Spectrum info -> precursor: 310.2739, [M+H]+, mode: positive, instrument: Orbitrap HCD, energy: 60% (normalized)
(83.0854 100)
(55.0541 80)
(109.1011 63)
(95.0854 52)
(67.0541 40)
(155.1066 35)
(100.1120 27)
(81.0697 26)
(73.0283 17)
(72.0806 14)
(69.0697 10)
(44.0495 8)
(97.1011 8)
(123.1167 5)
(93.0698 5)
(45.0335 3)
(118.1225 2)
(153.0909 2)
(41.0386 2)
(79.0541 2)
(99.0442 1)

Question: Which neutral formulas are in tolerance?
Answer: C19H35NO2 (-0.5 ppm), C12H32FN7O (+4.5 ppm)
Question: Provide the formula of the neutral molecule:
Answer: C19H35NO2
Question: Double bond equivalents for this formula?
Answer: 3
Question: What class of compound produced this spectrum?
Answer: Organic acids and derivatives > Carboxylic acids and derivatives > Carboxylic acid derivatives
Question: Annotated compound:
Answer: dicyclomine
Question: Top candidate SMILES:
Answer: CCN(CC)CCOC(=O)C1(C2CCCCC2)CCCCC1
